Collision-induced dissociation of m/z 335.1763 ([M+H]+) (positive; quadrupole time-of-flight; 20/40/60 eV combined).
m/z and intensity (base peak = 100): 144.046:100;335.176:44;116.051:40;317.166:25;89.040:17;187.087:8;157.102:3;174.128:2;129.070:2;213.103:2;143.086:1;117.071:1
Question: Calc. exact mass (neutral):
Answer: 334.1681
Question: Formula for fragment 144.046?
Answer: C9H6NO+
Question: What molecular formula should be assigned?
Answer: C21H22N2O2
Question: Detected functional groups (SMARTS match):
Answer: amide; alcohol; nitrile; benzene ring; piperidine
Question: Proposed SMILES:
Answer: c1cc(C(=O)N2CCC(c3ccccc3)C(CO)C2)cc(C#N)c1C
Question: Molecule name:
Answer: 5-[(3R,4R)-3-(hydroxymethyl)-4-phenylpiperidine-1-carbonyl]-2-methylbenzonitrile
